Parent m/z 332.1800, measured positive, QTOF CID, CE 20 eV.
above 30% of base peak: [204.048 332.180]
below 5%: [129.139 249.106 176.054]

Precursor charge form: [M+H]+. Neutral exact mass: 331.1718. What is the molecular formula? C18H25N3OS. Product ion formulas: 204.048 C11H10NOS+; 129.139 C7H17N2+. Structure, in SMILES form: CN(C)C1CCN(C(=O)CCCc2nc3ccccc3s2)CC1.
